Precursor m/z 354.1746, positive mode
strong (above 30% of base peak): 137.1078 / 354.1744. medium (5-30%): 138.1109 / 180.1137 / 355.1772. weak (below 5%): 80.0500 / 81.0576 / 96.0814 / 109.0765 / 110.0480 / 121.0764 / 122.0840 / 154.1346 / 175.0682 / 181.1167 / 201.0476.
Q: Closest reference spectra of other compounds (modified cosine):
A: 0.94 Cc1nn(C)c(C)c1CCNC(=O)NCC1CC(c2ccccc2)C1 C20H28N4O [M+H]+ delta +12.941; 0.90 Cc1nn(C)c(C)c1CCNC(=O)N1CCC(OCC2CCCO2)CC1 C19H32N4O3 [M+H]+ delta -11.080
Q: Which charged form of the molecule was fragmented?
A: [M+H]+
Q: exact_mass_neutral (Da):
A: 353.1663
Q: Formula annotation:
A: C16H21F2N5O2
Q: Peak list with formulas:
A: 180.1137 C9H14N3O+; 175.0682 C7H9F2N2O+; 137.1078 C8H13N2+
Q: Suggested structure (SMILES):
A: Cc1nn(C)c(C)c1CCNC(=O)Nc1cccnc1OCC(F)F
Q: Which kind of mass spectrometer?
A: Bruker timsTOF Pro 2
Q: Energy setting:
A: 20/40/60 eV combined
Q: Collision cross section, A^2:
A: 170.2
